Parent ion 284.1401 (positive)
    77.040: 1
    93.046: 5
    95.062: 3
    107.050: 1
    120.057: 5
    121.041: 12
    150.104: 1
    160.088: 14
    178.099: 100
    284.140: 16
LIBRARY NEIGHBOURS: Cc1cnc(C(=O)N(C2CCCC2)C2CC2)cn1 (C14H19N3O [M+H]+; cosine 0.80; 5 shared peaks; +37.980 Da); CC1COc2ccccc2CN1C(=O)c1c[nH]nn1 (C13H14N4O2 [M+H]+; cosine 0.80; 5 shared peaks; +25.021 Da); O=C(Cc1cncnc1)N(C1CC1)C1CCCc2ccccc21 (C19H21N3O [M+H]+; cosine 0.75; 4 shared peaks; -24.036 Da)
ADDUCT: [M+H]+
FORMULA: C16H17N3O2
FRAGMENTS: 178.099 C9H12N3O+; 160.088 C9H10N3+; 121.041 C6H5N2O+; 120.057 C6H6N3+; 93.046 C5H5N2+
SMILES: c1(C)ccc(C(=O)N2Cc3ccccc3OC(C)C2)nn1
INSTRUMENT: Bruker timsTOF Pro 2
COLLISION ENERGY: 20/40/60 eV combined
CCS: 163.4
